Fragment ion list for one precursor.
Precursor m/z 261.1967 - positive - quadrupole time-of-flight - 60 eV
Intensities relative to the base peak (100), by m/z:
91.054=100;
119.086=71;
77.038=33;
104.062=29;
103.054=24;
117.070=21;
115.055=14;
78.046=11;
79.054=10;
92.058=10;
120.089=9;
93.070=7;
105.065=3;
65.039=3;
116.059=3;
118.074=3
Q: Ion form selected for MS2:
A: [M+H]+
Q: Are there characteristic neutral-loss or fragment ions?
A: 91.054 = benzyl/tropylium, 77.038 = phenyl
Q: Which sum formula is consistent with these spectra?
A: C16H24N2O
Q: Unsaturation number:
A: 6
Q: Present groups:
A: amide; secondary amine; benzene ring
Q: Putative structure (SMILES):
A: Cc1cccc(C)c1CNC1CCCC(C(N)=O)C1
Q: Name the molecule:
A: 3-{[(2,6-dimethylphenyl)methyl]amino}cyclohexane-1-carboxamide
